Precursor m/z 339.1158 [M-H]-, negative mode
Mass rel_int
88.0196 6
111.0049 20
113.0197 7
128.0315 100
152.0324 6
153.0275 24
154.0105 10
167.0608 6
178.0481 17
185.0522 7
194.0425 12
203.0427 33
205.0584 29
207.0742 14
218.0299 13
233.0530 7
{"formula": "C16H18F2N2O4", "fragments": "205.0584 C11H7F2N2-, 203.0427 C11H5F2N2-, 178.0481 C10H6F2N-, 128.0315 C6H4F2N-, 111.0049 C6HF2-", "groups": "ester, amide, benzene ring, pyrrolidine, aryl fluoride", "smiles": "CCOC(=O)c1cc(F)c(F)cc1NC(=O)C1CCN(C(C)=O)C1", "instrument": "Bruker timsTOF Pro 2", "collision_energy": "60 eV", "ccs": "176.8"}
